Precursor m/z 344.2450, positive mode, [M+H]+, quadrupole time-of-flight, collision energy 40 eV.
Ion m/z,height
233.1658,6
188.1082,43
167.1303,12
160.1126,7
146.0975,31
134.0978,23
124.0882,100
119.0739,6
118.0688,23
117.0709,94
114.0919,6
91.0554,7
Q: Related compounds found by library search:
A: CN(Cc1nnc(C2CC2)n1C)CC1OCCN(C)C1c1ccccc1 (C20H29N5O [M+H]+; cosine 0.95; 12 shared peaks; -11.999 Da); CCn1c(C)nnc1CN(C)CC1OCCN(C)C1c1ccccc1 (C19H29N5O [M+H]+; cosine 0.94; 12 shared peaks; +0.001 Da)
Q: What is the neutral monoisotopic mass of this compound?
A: 343.2372
Q: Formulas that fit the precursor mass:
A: C19H29N5O (+1.5 ppm), C16H30FN5O2 (-1.8 ppm), C19H37NS2 (+2.9 ppm), C18H33NO5 (+5.4 ppm), C11H30FN7O4 (+9.9 ppm); 12 CHNOPSFCl formulas within 10 ppm
Q: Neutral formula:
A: C19H29N5O
Q: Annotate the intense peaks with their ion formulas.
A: 188.1082 C12H14NO+, 124.0882 C6H10N3+, 117.0709 C9H9+
Q: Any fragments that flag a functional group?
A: 91.0554 = benzyl/tropylium
Q: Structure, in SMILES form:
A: CCc1nnc(CN(C)CC2OCCN(C)C2c2ccccc2)n1C
